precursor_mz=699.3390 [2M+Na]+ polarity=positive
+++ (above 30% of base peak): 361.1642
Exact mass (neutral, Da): 338.1743. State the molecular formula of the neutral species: C19H22N4O2. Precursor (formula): C38H44N8NaO4+. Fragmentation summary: 361.1642 C19H22N4NaO2+. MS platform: Bruker timsTOF Pro 2. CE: 20 eV. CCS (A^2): 258.6.
